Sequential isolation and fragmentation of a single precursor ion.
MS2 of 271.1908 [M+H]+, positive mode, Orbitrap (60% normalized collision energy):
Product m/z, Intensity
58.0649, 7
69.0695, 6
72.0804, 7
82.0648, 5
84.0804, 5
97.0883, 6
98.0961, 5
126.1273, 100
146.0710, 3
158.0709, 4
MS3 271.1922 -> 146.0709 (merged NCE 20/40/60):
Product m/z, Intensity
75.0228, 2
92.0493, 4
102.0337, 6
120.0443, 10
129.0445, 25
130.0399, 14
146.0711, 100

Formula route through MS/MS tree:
C16H23N4+ -(C8H15N)-> C8H8N3+
- Identify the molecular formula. C16H22N4
- Proposed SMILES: C1CN(CC)CCC1CNc1ncnc2ccccc12
